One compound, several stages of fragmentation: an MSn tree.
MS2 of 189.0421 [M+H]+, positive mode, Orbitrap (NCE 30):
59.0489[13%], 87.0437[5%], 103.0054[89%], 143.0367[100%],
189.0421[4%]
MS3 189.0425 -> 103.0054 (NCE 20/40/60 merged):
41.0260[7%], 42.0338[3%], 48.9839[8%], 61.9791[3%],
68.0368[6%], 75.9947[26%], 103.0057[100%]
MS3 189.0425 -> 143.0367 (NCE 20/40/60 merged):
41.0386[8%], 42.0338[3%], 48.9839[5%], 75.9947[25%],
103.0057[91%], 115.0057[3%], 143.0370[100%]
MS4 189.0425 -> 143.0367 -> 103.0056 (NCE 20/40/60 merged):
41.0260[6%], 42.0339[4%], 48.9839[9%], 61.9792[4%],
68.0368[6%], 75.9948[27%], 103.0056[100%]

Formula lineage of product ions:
C7H10ClN2O2+ -(C4H6O2)-> C3H4ClN2+
C7H10ClN2O2+ -(CH2O2)-> C6H8ClN2+ -(C3H4)-> C3H4ClN2+
So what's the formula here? C7H9ClN2O2
What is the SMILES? CC(C)(C(=O)O)n1cc(Cl)cn1
